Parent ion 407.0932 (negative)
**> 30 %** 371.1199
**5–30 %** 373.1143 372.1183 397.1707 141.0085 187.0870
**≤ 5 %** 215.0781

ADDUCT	[M+Cl]-
NEUTRAL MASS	372.1241
CANDIDATE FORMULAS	C20H21ClN2O3 (-0.7 ppm), C12H18FN8O3P (+3.9 ppm), C17H21FO8 (+4.7 ppm), C9H20F4N4O7 (-8.1 ppm); 113 CHNOPSFCl formulas within 10 ppm
FORMULA	C20H21ClN2O3
FRAGMENTS	371.1199 C20H20ClN2O3-
SMILES	C(=O)(Cc1cc(Cl)ccc1OC)NCc1cccc(NC(=O)C2CC2)c1
INSTRUMENT	Bruker timsTOF Pro 2
COLLISION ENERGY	20/40/60 eV combined
CCS	195.6
